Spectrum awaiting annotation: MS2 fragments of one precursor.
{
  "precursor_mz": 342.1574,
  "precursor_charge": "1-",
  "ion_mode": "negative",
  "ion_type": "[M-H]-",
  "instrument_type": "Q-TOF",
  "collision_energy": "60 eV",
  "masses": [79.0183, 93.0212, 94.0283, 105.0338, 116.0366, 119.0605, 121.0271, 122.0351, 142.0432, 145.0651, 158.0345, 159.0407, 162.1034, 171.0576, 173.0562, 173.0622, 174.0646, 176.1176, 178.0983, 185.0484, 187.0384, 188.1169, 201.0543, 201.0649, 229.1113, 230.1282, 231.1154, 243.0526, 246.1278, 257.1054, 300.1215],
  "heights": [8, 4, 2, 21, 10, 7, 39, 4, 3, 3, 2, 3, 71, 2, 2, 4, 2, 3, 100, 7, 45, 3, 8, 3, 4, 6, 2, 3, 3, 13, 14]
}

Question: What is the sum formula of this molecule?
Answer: C17H21N5O3
Question: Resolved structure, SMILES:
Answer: [nH]1nc(CC(C)(C)C)cc1NC(=O)c1c(C)oc2ncn(C)c(=O)c12
